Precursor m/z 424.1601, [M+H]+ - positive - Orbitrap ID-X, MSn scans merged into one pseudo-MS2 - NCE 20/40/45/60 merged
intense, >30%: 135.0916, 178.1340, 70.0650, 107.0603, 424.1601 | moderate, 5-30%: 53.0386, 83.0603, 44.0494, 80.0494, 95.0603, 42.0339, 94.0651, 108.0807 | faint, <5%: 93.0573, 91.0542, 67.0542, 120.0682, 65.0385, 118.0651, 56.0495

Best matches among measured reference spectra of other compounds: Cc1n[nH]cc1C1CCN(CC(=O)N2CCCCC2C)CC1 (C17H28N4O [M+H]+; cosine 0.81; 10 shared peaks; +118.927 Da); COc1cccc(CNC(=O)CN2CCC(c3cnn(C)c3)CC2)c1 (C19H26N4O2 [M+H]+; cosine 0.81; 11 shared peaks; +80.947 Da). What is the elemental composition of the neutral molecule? C22H22FN5OS. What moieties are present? tertiary amine, benzene ring, piperidine, thiophene, pyrazole, pyrimidine, aryl fluoride. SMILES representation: Cc1[nH]ncc1C1CCN(Cc2nc3cc(-c4ccc(F)cc4)sc3c(=O)[nH]2)CC1.
